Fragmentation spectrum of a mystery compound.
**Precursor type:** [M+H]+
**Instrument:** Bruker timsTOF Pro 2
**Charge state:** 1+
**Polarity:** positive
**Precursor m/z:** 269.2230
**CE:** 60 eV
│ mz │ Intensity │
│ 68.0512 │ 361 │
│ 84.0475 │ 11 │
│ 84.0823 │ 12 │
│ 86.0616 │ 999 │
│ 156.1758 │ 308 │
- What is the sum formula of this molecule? C15H28N2O2
- Proposed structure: CC(C)CCC1CCN(C(=O)C2CC(O)CN2)CC1
